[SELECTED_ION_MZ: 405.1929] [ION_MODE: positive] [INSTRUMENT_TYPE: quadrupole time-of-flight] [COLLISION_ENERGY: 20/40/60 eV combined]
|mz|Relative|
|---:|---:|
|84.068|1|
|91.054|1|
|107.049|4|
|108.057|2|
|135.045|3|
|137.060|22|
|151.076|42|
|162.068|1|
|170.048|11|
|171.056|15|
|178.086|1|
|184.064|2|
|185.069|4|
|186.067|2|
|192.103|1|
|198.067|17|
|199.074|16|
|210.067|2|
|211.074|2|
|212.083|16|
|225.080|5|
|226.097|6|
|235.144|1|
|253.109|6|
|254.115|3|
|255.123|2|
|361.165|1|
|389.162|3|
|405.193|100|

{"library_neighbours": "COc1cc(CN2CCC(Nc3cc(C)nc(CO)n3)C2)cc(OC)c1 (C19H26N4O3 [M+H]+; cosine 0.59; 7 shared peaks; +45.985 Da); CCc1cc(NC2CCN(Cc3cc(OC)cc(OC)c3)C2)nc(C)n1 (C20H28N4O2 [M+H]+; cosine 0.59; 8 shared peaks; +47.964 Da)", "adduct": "[M+H]+", "neutral_mass": "404.1848", "formula": "C23H24N4O3", "fragments": "212.083 C12H10N3O+; 198.067 C11H8N3O+; 171.056 C10H7N2O+; 151.076 C9H11O2+; 137.060 C8H9O2+", "smiles": "COc1ccc(CN2CCN(c3ncnc4c3oc3ccccc34)CC2)cc1OC"}
